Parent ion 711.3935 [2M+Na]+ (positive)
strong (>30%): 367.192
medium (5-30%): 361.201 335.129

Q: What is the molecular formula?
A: C19H25FN4O
Q: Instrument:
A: Bruker timsTOF Pro 2
Q: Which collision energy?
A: 60 eV
Q: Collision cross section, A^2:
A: 252.7
